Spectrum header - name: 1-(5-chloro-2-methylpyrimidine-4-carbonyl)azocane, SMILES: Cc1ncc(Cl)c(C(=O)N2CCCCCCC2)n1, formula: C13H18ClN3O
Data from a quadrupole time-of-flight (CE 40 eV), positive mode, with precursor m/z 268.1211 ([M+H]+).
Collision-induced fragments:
mz,intensity
184.0279,3
155.0011,9
154.0170,2
140.1076,3
129.0220,22
127.0060,100
112.1126,5
99.9952,16
85.9795,2
CCS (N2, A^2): 157.4
